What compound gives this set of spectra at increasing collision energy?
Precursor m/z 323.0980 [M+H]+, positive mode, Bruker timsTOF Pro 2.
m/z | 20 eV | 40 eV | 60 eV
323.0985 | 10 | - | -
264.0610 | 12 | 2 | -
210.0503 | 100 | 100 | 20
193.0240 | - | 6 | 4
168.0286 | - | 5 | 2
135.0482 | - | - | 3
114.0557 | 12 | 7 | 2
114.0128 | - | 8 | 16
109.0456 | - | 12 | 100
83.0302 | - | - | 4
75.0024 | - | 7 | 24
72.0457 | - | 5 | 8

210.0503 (C9H9FN3S+) is most intense at low collision energy but is overtaken by 109.0456 (C7H6F+) at high collision energy.
FORMULA	C14H15FN4O2S
SMILES	CC(=O)NCCC(=O)Nc1nnc(Cc2ccccc2F)s1
